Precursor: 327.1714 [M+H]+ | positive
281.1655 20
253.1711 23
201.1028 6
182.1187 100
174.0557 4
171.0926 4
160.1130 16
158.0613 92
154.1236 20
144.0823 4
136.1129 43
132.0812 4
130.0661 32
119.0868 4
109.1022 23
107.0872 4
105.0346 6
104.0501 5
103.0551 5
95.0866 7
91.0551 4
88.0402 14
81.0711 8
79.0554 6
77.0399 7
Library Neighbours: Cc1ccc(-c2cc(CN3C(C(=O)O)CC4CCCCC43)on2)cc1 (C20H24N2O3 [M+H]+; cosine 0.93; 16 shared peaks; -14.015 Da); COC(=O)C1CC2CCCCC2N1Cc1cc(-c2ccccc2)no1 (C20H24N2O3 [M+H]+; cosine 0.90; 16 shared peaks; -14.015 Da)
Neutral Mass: 326.1630
Candidate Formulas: C11H24ClFN6O2 (+2.4 ppm), C19H22N2O3 (+3.3 ppm), C14H22F4N2O2 (+7.3 ppm); 39 CHNOPSFCl formulas within 10 ppm
Formula: C19H22N2O3
Fragments: 182.1187 C10H16NO2+, 158.0613 C10H8NO+, 136.1129 C9H14N+, 130.0661 C9H8N+, 109.1022 C8H13+
Rdbe: 10
Smiles: O=C(O)C1CC2CCCCC2N1Cc1cc(-c2ccccc2)no1
Instrument: Bruker timsTOF Pro 2
Collision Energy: 40 eV
Ccs: 181.6
